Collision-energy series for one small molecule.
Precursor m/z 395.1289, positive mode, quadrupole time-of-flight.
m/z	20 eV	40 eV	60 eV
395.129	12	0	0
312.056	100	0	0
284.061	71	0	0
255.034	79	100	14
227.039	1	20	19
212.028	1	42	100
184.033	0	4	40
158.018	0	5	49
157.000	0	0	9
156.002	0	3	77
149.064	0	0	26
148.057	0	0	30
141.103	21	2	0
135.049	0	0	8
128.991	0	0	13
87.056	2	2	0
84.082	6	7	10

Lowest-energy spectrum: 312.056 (C13H12ClFN3O3+) on top. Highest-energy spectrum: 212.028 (C10H8ClFNO+) on top.
Precursor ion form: [M+H]+. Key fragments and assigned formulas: 312.056 C13H12ClFN3O3+; 284.061 C12H12ClFN3O2+; 255.034 C11H9ClFN2O2+; 227.039 C10H9ClFN2O+; 212.028 C10H8ClFNO+; 184.033 C9H8ClFN+; 158.018 C7H6ClFN+; 156.002 C7H4ClFN+. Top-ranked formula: C18H20ClFN4O3. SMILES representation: O=C1CN(C(=O)NC2CCN(c3ccc(F)c(Cl)c3)C2=O)CN1CC1CC1.
